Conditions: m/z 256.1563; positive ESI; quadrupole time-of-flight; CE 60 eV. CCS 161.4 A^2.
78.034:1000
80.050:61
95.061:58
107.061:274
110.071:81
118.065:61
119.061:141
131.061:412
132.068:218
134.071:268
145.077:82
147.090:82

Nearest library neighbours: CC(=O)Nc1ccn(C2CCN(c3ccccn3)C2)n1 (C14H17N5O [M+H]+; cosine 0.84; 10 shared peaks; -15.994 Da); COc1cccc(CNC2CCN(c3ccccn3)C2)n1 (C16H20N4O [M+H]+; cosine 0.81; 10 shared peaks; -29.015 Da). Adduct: [M+H]+. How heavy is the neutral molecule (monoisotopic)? 255.1484. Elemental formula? C14H17N5. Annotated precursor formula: C14H18N5+. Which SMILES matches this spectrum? Cc1cc(NC2CCN(c3ccccn3)C2)ncn1.
